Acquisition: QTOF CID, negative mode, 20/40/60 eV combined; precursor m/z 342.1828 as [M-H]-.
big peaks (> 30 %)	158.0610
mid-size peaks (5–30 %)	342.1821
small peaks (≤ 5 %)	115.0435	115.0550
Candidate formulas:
C11H27ClFN7O2 (+0.6 ppm), C12H25N9OS (-0.6 ppm), C19H25N3O3 (+1.4 ppm), C19H25F4N (-6.5 ppm), C13H30ClN3O5 (+7.8 ppm); 39 CHNOPSFCl formulas within 10 ppm
What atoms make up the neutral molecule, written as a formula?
C19H25N3O3
Name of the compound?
N,N-diethyl-4-[2-(1-oxo-1,2-dihydroisoquinolin-3-yl)acetamido]butanamide
Canonical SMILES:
CCN(CC)C(=O)CCCNC(=O)Cc1cc2ccccc2c(=O)[nH]1
